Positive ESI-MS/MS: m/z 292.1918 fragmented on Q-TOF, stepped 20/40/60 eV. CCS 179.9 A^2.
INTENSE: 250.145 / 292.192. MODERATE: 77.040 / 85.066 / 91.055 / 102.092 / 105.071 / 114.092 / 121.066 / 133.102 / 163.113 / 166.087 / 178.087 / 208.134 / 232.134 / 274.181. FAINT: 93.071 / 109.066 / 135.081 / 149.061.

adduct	[M+H]+
neutral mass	291.1834
precursor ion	C17H26NO3+
fragments	274.181 C17H24NO2+; 250.145 C14H20NO3+; 166.087 C9H12NO2+; 121.066 C8H9O+; 105.071 C8H9+
neutral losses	H2O (water) to 274.181; C3H6 (propene) to 250.145
diagnostic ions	91.055 = benzyl/tropylium
formula	C17H25NO3
rdbe	6
groups	amide; benzene ring
smiles	Cc1cc(OCC(=O)NCC2CCCO2)ccc1C(C)C
